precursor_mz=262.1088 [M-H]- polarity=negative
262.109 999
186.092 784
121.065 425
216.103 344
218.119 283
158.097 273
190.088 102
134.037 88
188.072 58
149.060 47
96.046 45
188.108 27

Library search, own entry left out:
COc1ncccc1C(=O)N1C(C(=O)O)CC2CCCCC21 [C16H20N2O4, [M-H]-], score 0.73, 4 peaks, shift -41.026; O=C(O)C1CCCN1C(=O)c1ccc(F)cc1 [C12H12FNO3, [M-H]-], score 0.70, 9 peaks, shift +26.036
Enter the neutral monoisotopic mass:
263.1158
Formulas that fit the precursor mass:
C14H17NO4 (+1.2 ppm), C7H17N7O2S (-1.4 ppm), C7H14F5N5 (-3.3 ppm), C9H18ClN5O2 (+4.5 ppm), C8H18N5O3P (+5.1 ppm); 14 CHNOPSFCl formulas within 10 ppm
Top-ranked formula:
C14H17NO4
Elucidated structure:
COCc1ccc(C(=O)N2CCCC2C(=O)O)cc1
Instrument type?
Bruker timsTOF Pro 2
Which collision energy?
20 eV
CCS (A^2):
167.5
